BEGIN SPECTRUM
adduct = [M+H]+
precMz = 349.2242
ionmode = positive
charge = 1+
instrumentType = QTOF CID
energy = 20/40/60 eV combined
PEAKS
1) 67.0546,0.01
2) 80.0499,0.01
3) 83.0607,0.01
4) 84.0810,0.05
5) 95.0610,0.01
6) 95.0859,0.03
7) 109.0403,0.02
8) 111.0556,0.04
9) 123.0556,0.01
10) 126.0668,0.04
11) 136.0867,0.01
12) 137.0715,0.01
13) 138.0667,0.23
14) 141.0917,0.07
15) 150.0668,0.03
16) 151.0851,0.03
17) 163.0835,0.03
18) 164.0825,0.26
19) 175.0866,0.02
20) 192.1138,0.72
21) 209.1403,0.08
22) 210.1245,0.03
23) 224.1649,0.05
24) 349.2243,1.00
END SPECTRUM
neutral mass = 348.2161
precursor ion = C18H29N4O3+
fragments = 209.1403 C10H17N4O+; 192.1138 C10H14N3O+; 164.0825 C8H10N3O+; 141.0917 C8H13O2+; 138.0667 C6H8N3O+
diagnostic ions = 84.0810 = tetrahydropyridinium (piperidine type)
formula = C18H28N4O3
rdbe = 7
groups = amide, aniline nitrogen, piperidine
smiles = CCC1CC(C(=O)NC2CCCN(c3nccn(C)c3=O)C2)CCO1
